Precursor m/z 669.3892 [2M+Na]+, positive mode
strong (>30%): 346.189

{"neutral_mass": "323.1998", "formula": "C20H25N3O", "precursor_ion": "C40H50N6NaO2+", "fragments": "346.189 C20H25N3NaO+", "instrument": "Bruker timsTOF Pro 2", "collision_energy": "40 eV", "ccs": "260.9"}
